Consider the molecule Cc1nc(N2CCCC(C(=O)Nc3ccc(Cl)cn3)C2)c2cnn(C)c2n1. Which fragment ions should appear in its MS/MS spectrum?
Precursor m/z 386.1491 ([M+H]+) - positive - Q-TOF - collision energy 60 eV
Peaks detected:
67.055 14
94.065 11
111.995 18
122.072 15
124.051 22
129.022 13
141.022 19
147.067 100
148.051 14
165.077 87
176.094 12
188.093 15
195.033 12
202.109 33
230.140 16
240.124 15
